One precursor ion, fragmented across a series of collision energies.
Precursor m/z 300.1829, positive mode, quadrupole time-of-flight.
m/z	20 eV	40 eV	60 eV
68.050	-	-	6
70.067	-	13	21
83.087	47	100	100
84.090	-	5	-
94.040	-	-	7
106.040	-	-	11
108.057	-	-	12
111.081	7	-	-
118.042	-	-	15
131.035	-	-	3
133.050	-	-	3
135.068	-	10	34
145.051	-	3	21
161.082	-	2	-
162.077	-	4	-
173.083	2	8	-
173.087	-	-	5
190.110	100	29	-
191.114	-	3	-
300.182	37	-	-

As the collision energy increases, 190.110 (C9H12N5+) gives way to 83.087 (C6H11+) as the dominant ion.
Adduct: [M+H]+
Fragments: 190.110 C9H12N5+; 145.051 C7H5N4+; 135.068 C6H7N4+; 118.042 C6H4N3+; 108.057 C5H6N3+; 106.040 C5H4N3+; 83.087 C6H11+; 70.067 C4H8N+
Formula: C16H21N5O
Smiles: N#Cc1nccnc1NC1CCN(C(=O)C2CCCCC2)C1
